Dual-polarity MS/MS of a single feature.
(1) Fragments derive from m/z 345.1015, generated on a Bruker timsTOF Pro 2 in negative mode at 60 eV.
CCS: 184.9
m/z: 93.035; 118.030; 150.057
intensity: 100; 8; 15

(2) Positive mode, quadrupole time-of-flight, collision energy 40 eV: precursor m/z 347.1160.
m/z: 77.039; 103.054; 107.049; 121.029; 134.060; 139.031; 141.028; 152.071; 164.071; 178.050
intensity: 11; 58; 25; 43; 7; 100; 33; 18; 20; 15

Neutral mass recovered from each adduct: 346.1088 from 345.1015 as [M-H]-, 346.1087 from 347.1160 as [M+H]+.
Neutral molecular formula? C18H19ClN2O3. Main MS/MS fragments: from the [M-H]- precursor, 150.057 C8H8NO2-, 118.030 C7H4NO-, 93.035 C6H5O-. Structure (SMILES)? CNC(=O)c1ccc(OCC(=O)NC(C)c2ccccc2Cl)cc1.
